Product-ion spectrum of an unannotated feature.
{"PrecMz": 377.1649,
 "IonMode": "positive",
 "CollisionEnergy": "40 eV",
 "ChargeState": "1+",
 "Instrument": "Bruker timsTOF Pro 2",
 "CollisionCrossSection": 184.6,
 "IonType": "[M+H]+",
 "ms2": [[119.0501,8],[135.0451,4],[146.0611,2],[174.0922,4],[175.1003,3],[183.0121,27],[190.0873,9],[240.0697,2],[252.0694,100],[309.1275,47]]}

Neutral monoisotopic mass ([M+H]+): 377.1649 - 1.0073 = 376.1576 Da
How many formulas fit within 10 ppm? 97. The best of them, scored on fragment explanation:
C11H24N10OS2 +0.1 ppm, 100%
C18H22ClFN6 -0.6 ppm, 100%
C15H25FN4O4S -1.1 ppm, 100%
C18H24N4O3S +1.9 ppm, 100%
Equal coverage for C18H24N4O3S and C11H24N10OS2 in the MS/MS; the formula we report is C18H24N4O3S (+1.9 ppm, RDBE 9).
The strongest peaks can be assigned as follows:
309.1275 C15H21N2O3S+, loss of C3H4N2
252.0694 C12H14NO3S+, loss of C6H11N3
183.0121 C8H7O3S+, loss of C10H18N4
174.0922 C11H12NO+, loss of C7H13N3O2S
119.0501 C8H7O+, loss of C10H18N4O2S
With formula C18H24N4O3S, the structure that explains the spectrum is Cc1ccc(S(=O)(=O)N2CCCC2)cc1C(=O)NCCCn1ccnc1.
Isomeric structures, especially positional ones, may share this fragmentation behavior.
